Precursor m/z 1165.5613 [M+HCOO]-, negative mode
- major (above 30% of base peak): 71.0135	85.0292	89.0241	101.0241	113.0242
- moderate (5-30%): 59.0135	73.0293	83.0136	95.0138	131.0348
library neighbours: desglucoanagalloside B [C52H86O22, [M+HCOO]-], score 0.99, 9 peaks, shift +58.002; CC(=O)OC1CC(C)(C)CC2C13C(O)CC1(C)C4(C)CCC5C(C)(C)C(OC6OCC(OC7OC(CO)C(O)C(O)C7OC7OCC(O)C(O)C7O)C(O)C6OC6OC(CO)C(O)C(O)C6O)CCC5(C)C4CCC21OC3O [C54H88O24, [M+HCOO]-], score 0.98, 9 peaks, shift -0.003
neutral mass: 1120.5666
formula: C54H88O24
precursor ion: C55H89O26-
diagnostic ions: 113.0242 = hexuronic-acid or hexose ring fragment, 59.0135 = acetate or sugar cross-ring ion
smiles: CC(=O)OC1CC(C)(C)CC2C13COC21CCC2C4(C)CCC(OC5OCC(OC6OC(CO)C(O)C(O)C6OC6OCC(O)C(O)C6O)C(O)C5OC5OC(CO)C(O)C(O)C5O)C(C)(CO)C4CCC2(C)C1(C)CC3O
reported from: Anagallis arvensis
instrument: Orbitrap ID-X
collision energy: stepped or merged NCE 15/20/60
